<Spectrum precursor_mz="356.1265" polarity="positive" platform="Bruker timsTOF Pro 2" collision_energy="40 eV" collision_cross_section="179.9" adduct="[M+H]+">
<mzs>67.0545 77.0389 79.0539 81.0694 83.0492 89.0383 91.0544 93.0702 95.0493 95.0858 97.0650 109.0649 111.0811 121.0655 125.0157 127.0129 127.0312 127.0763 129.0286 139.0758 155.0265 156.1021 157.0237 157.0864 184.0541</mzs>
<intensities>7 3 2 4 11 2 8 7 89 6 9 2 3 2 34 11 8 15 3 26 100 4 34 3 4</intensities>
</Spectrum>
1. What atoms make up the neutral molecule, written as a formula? C17H22ClNO5
2. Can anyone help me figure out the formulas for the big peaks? 155.0265 C8H8ClO+, 139.0758 C8H11O2+, 127.0763 C7H11O2+, 127.0312 C7H8Cl+, 125.0157 C7H6Cl+, 97.0650 C6H9O+, 95.0493 C6H7O+, 83.0492 C5H7O+
3. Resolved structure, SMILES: COc1ccc(Cl)cc1CC(=O)NCC(C(=O)O)C1CCOCC1
4. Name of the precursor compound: 3-[2-(5-chloro-2-methoxyphenyl)acetamido]-2-(oxan-4-yl)propanoic acid
